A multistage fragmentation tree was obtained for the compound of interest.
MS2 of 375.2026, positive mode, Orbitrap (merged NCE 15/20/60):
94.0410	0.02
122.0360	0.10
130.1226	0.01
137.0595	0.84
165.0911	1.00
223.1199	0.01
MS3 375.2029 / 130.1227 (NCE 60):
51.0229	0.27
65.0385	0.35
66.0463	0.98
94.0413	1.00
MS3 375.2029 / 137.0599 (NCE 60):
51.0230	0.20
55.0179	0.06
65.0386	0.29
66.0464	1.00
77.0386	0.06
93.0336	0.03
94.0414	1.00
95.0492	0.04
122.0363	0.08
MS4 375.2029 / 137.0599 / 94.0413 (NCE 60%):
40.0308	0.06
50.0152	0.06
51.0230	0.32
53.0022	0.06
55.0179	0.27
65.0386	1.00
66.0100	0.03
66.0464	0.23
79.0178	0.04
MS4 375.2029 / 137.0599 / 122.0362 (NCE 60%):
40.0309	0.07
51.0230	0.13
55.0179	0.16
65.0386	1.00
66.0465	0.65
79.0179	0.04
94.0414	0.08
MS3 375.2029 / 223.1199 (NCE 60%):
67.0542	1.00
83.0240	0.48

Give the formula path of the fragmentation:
C19H27N4O4+, minus C11H18N4O2 gives C8H9O2+, minus C2H3O gives C6H6O+
C19H27N4O4+, minus C11H18N4O2 gives C8H9O2+, minus CH3 gives C7H6O2+
C19H27N4O4+, minus C9H12O2 gives C10H15N4O2+
Which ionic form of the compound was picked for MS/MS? [M+H]+. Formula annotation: C19H26N4O4. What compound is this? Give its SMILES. CCOc1ccc(CNC(=O)N2CCCC(c3nc(C)no3)C2)cc1OC. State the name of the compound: N-[(4-ethoxy-3-methoxyphenyl)methyl]-3-(3-methyl-1,2,4-oxadiazol-5-yl)piperidine-1-carboxamide.
